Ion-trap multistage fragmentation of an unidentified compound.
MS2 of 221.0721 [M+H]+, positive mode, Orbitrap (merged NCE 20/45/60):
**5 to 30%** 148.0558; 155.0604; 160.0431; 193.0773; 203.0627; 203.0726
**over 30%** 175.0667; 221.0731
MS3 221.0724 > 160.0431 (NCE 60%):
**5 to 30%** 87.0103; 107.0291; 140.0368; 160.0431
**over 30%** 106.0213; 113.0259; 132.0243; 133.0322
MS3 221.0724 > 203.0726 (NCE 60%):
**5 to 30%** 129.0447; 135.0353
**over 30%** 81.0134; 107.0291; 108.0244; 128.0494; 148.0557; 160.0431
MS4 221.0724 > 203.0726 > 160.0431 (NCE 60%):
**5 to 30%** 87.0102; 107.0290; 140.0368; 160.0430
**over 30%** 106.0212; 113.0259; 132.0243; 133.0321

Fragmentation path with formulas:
C11H10FN2O2+ -(C2H5O2)-> C9H5FN2+
formula: C11H9FN2O2
smiles: Cc1nc2cc(F)cc(C(=O)O)c2nc1C
name: 7-fluoro-2,3-dimethylquinoxaline-5-carboxylic acid
